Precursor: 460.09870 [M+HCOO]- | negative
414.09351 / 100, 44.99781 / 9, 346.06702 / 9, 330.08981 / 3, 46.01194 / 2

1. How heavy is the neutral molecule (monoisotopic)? 415.1009
2. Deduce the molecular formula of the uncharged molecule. C22H22ClNO3S
3. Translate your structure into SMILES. O=C(NCC(O)(c1ccsc1)c1ccco1)C1(c2ccc(Cl)cc2)CCCC1
4. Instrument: Orbitrap ID-X
5. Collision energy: 15% (normalized)
